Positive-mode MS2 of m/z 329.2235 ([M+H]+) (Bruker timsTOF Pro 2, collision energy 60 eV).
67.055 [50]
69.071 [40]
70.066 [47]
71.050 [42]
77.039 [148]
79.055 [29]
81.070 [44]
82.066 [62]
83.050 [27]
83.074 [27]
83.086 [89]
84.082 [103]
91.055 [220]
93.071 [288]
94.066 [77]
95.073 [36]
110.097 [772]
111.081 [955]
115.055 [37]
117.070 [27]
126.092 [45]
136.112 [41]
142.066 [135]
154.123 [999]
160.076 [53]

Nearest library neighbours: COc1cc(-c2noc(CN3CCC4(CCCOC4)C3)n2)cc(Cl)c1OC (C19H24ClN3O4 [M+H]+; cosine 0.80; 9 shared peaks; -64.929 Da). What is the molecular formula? C20H28N2O2. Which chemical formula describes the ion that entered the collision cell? C20H29N2O2+. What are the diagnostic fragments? 91.055 = benzyl/tropylium, 84.082 = tetrahydropyridinium (piperidine type), 77.039 = phenyl. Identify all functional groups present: amide; tertiary amine; benzene ring; piperidine. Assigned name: 3-{octahydro-2H-pyrano[3,2-c]pyridin-6-yl}-1-(1,2,3,4-tetrahydroisoquinolin-2-yl)propan-1-one. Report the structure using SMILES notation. O=C(CCN1CCC2OCCCC2C1)N1CCc2ccccc2C1.
